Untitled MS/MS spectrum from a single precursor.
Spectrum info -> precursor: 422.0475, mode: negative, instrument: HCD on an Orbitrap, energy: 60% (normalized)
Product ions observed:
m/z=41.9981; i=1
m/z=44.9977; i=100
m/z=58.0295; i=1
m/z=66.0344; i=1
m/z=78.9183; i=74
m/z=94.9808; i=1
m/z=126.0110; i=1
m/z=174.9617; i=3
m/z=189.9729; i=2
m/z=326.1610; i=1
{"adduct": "[M+HCOO]-", "precursor_ion": "C16H17BrN5O4-", "formula": "C15H16BrN5O2", "rdbe": "10", "smiles": "CN1CCC(NC(=O)Nc2cnn(-c3ccccc3Br)c2)C1=O"}
